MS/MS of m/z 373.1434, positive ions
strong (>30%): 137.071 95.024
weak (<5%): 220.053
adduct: [M+H]+
neutral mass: 372.1353
formula: C19H21ClN4O2
smiles: CC(C)n1cc(C(=O)N2CCC(c3nc4cc(Cl)ccc4o3)CC2)cn1
instrument: Bruker timsTOF Pro 2
collision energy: 40 eV
ccs: 192.8
